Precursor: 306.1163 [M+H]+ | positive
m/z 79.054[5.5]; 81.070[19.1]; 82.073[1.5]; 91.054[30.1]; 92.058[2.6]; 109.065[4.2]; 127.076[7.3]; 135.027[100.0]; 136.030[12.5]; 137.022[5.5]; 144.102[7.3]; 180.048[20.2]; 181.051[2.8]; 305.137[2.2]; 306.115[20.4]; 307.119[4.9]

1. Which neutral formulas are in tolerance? C16H19NO3S (+1.5 ppm), C11H14F3N5O2 (-3.1 ppm), C14H16FN5S (-6.6 ppm); 38 CHNOPSFCl formulas within 10 ppm
2. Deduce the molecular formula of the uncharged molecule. C16H19NO3S
3. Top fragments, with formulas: 180.048 C9H10NOS+, 135.027 C8H7S+, 127.076 C7H11O2+, 91.054 C7H7+, 81.070 C6H9+
4. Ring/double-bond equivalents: 8
5. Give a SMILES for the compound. O=C(O)C1CCC(NC(=O)C2CSc3ccccc32)CC1
6. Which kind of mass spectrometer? Bruker timsTOF Pro 2
7. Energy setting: stepped 20/40/60 eV
8. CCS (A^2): 174.8
